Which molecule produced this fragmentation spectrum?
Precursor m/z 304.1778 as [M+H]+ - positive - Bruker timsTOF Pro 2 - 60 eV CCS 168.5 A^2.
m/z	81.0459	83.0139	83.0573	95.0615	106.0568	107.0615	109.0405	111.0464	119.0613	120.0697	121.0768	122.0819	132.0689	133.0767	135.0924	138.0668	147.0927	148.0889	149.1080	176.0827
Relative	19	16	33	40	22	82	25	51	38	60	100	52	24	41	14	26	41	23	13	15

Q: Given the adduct [M+H]+, what is the neutral mass? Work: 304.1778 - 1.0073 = 303.1705 Da.
Q: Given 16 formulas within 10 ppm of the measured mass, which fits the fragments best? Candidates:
C12H22FN5O3 -0.5 ppm, 74%
C13H26N3O3P -2.2 ppm, 67%
C15H21N5O2 +3.3 ppm, 78%
C10H19F2N9 -8.7 ppm, 73%
C20H21N3 -10.0 ppm, 67%
With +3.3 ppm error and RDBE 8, C15H21N5O2 fits the fragments better than the alternatives.
Candidate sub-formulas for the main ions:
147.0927 C9H11N2+, loss of C6H11N3O2
138.0668 C6H8N3O+, loss of C9H14N2O
133.0767 C8H9N2+, loss of C7H13N3O2
121.0768 C7H9N2+, loss of C8H13N3O2
120.0697 C7H8N2+, loss of C8H14N3O2
119.0613 C7H7N2+, loss of C8H15N3O2
111.0464 C6H7O2+, loss of C9H15N5
107.0615 C6H7N2+, loss of C9H15N3O2
95.0615 C5H7N2+, loss of C10H15N3O2
Structural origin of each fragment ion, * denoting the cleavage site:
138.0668 *C(=O)Nc1cc(C)n(C)n1
111.0464 *C(=O)C1CCCOC1*
95.0615 *c1cc(C)n(C)n1
With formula C15H21N5O2, the structure that explains the spectrum is Cc1cc(NC(=O)C2CCCOC2c2nccn2C)nn1C.
